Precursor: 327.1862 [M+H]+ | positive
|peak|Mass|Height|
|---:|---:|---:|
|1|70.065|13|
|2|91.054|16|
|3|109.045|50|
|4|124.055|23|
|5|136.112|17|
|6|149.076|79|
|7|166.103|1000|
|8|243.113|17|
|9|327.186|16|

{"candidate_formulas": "C10H21F3N8O (-0.4 ppm), C12H27FN4O3S (+0.4 ppm), C20H23FN2O (-1.6 ppm), C15H26N4O2S (+3.9 ppm); 14 CHNOPSFCl formulas within 5 ppm", "formula": "C20H23FN2O", "fragments": "166.103 C10H13FN+, 149.076 C10H10F+, 109.045 C7H6F+", "diagnostic_ions": "109.045 = fluorobenzyl", "smiles": "O=C(NCCCc1ccccc1)NCC1(c2ccc(F)cc2)CC1", "instrument": "Orbitrap ID-X", "collision_energy": "30% (normalized)"}
